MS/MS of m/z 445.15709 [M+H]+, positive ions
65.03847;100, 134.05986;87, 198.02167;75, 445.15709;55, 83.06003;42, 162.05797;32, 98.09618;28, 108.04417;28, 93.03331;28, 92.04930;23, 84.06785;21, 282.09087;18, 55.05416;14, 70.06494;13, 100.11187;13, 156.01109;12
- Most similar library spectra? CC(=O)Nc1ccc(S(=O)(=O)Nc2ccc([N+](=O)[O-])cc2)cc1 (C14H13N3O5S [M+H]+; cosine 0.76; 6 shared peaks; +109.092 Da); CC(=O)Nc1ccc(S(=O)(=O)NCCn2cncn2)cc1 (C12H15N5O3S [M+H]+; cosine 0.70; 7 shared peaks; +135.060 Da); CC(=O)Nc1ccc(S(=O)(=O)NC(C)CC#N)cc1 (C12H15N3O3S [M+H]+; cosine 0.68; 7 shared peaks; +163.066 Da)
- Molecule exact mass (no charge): 444.1501
- Formula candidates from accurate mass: C21H25ClN6OS (-0.2 ppm), C18H28N4O5S2 (-0.7 ppm), C21H24F4N2O2S (+0.8 ppm), C13H28F3N2O9P (+3.1 ppm), C12H24ClF2N10O2P (+4.6 ppm); 127 CHNOPSFCl formulas within 5 ppm
- Formula: C18H28N4O5S2
- What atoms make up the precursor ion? C18H29N4O5S2+
- 2D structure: CC(=O)Nc1ccc(S(=O)(=O)N2CCN(S(=O)(=O)N3CCCCCC3)CC2)cc1
- Instrument: Orbitrap ID-X, MSn scans merged into one pseudo-MS2
- CE: merged NCE 20/30/40/60
